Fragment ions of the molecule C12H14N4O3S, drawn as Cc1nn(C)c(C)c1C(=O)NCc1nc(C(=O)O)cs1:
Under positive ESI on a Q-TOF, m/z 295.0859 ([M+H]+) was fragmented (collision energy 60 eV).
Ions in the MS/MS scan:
79.055/5
80.047/4
81.058/4
81.070/3
94.064/5 C6H8N+
95.060/8 C5H7N2+
109.076/9 C6H9N2+
110.082/5 C6H10N2+
122.049/3 C6H6N2O+
135.056/24 C7H7N2O+
136.089/4 C7H10N3+
137.071/100 C7H9N2O+
Ion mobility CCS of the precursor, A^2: 166.4
